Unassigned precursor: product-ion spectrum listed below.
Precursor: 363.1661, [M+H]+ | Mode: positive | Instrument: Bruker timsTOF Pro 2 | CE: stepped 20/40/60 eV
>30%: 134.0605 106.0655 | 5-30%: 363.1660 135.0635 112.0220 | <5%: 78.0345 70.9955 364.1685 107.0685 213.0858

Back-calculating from [M+H]+, 363.1661 - 1.0073 yields a neutral mass of 362.1588 Da.
Got 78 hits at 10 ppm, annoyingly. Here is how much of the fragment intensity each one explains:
C15H24F2N4O2S +0.1 ppm, 98%
C10H22N10O3S -2.4 ppm, 98%
C18H23FN4OS +3.2 ppm, 97%
C17H25ClF2N2O2 +4.3 ppm, 98%
Equally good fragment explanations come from C18H23FN4OS and C10H22N10O3S. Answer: C18H23FN4OS, with +3.2 ppm error and RDBE 9.
Annotated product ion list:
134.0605 C8H8NO+, loss of C10H16FN3S
112.0220 C5H6NS+, loss of C13H18FN3O
106.0655 C7H8N+, loss of C11H16FN3OS
Structural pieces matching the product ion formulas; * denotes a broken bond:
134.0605 *C(=O)CCc1ccccn1
112.0220 *Cc1csc(C)n1
106.0655 *CCc1ccccn1
Pretty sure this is Cc1nc(CN2CC(F)CC2CNC(=O)CCc2ccccn2)cs1 - formula checks out as C18H23FN4OS.
